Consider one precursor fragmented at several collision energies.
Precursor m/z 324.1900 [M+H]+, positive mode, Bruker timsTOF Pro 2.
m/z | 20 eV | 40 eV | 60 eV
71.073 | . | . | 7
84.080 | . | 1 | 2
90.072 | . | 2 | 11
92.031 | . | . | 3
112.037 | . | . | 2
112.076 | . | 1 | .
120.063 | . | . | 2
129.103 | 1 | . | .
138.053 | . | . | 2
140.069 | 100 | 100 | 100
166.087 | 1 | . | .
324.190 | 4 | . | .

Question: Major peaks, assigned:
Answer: 140.069 C5H9F3N+
Question: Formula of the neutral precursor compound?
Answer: C14H24F3N3O2
Question: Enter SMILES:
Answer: CC(C)CC1C(=O)NCCN1C(=O)C(C)N(C)CC(F)(F)F
